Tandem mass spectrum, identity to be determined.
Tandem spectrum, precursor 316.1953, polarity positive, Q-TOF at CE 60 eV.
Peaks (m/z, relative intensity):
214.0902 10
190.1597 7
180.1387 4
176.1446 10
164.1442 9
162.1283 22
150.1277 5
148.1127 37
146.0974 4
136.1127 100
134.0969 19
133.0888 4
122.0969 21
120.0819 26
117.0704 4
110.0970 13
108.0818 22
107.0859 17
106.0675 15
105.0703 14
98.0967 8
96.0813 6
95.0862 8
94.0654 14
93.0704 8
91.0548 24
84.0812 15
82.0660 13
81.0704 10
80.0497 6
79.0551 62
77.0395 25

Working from [M+H]+: M = 316.1953 - 1.0073 = 315.1880 Da.
Of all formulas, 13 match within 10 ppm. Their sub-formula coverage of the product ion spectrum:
C14H23F2N5O +3.0 ppm, 97%
C16H29NO3S +3.8 ppm, 96%
C14H26FN5S -4.0 ppm, 96%
C17H22FN5 +6.7 ppm, 97%
Candidates C16H29NO3S and C17H22FN5 explain the spectrum equally; C16H29NO3S is correct (+3.8 ppm, RDBE 3).
Working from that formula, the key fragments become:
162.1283 C11H16N+, loss of C5H14O3S
148.1127 C10H14N+, loss of C6H16O3S
136.1127 C9H14N+, loss of C7H16O3S
122.0969 C8H12N+, loss of C8H18O3S
120.0819 C8H10N+, loss of C8H20O3S
108.0818 C7H10N+, loss of C9H20O3S
91.0548 C7H7+, loss of C9H23NO3S
79.0551 C6H7+, loss of C10H23NO3S
77.0395 C6H5+, loss of C10H25NO3S
Proposed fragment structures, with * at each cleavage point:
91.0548 *C1(*)CC2CCC1C2
79.0551 *CC1CCC(*)C1
Compound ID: (1S,2R,4R)-4'-[2-(ethanesulfonyl)ethyl]-6',6'-dimethylspiro[bicyclo[2.2.1]heptane-2,2'-morpholine]; molecular formula C16H29NO3S; SMILES CCS(=O)(=O)CCN1CC(C)(C)OC2(CC3CCC2C3)C1
